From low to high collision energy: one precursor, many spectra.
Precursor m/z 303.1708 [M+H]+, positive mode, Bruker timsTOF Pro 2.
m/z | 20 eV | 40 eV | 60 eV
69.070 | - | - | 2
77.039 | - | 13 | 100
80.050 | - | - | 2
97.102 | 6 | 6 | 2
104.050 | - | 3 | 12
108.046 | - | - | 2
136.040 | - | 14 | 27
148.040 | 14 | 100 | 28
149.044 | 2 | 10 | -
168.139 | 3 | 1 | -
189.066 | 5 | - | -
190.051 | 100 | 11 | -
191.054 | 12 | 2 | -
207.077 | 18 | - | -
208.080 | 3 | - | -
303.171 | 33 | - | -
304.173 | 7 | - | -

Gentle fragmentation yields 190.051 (C10H8NO3+) as the main ion, while stronger fragmentation makes 77.039 (C6H5+) the main ion.
Fragments	207.077 C10H11N2O3+, 190.051 C10H8NO3+, 148.040 C8H6NO2+, 136.040 C7H6NO2+, 104.050 C7H6N+, 77.039 C6H5+
Formula	C17H22N2O3
Smiles	CC1CCCCC1NC(=O)CCn1c(=O)oc2ccccc21
